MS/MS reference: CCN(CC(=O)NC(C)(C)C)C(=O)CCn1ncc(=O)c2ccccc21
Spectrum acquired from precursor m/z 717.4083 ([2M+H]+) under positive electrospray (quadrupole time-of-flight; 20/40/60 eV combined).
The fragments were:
>30%:
359.207 [C19H27N4O3+],201.066 [C11H9N2O2+],140.071 [C7H10NO2+]
5-30%:
159.056 [C9H7N2O+],286.118 [C15H16N3O3+],303.146 [C15H19N4O3+],159.148 [C8H19N2O+]
<5%:
213.161 [C11H21N2O2+],132.046,112.077 [C6H10NO+],157.098 [C7H13N2O2+]
